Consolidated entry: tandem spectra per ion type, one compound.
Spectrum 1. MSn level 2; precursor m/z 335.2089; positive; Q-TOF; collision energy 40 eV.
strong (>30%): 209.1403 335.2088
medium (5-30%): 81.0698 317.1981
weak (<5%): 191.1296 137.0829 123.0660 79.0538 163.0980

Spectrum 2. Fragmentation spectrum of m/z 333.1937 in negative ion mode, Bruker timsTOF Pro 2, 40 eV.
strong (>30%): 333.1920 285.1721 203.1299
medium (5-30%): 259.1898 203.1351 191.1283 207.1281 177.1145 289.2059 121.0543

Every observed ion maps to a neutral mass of 334.2016 from 335.2089 as [M+H]+, 334.2010 from 333.1937 as [M-H]-.
FORMULA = C17H26N4O3
FRAGMENTS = from the [M-H]- precursor, 289.2059 C16H25N4O-, 285.1721 C16H21N4O-, 207.1281 C10H15N4O-, 177.1145 C9H13N4-, 121.0543 C5H5N4-
SMILES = O=C(O)C1CCC(Nc2cc(N3CCCC(CO)C3)ncn2)CC1
